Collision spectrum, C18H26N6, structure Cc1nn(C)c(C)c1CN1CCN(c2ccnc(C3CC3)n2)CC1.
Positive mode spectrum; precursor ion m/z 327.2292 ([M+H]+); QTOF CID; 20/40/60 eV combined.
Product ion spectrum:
119.061[35] [C7H7N2+],120.068[38] [C7H8N2+],121.075[21] [C7H9N2+],123.092[1000] [C7H11N2+],134.073[48] [C7H8N3+],148.087[60] [C8H10N3+],149.095[55] [C8H11N3+],162.103[65] [C9H12N3+],176.118[27] [C10H14N3+],203.130[23] [C11H15N4+],205.145[20] [C11H17N4+],327.230[155] [C18H27N6+]
